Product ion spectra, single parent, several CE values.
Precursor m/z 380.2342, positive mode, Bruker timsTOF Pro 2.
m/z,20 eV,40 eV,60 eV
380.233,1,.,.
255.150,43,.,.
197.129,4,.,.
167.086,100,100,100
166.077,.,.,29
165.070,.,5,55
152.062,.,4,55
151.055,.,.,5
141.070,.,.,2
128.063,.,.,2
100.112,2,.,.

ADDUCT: [M+H]+
FRAGMENTS: 255.150 C16H19N2O+; 167.086 C13H11+; 166.077 C13H10+; 165.070 C13H9+
FORMULA: C23H29N3O2
SMILES: c1cccc(C(NC(=O)CCNC(=O)NC2CCCCC2)c2ccccc2)c1
